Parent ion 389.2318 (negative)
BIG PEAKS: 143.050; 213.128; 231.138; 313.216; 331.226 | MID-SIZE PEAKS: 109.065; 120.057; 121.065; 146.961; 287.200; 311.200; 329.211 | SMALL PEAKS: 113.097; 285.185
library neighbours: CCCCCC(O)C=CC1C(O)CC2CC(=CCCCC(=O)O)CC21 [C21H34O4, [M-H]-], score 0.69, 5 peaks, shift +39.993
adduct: [M-H]-
candidate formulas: C19H30N6O3 (+2.9 ppm), C13H32F2N6O5 (-2.9 ppm), C21H36F2O2S (-3.4 ppm), C23H34O5 (-4.0 ppm); 21 CHNOPSFCl formulas within 5 ppm
formula: C23H34O5
class: Phenoxyacetic acid derivatives
smiles: C(CC1C(O)CC2Cc3c(cccc3OCC(=O)O)CC21)C(O)CCCCC
name: Treprostinil
instrument: Orbitrap ID-X
collision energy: 60% (normalized)
